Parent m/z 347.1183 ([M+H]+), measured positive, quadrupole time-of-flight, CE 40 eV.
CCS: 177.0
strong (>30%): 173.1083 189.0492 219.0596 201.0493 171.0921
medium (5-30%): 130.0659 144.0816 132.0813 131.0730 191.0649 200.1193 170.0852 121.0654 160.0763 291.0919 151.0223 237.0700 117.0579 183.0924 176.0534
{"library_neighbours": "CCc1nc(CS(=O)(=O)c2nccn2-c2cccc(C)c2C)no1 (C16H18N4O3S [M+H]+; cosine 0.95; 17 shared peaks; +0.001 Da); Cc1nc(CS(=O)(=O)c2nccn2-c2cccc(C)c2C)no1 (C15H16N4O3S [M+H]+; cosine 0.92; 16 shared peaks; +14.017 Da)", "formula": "C16H18N4O3S", "precursor_ion": "C16H19N4O3S+", "smiles": "CCc1nc(CS(=O)(=O)c2nccn2-c2ccc(C)cc2C)no1"}
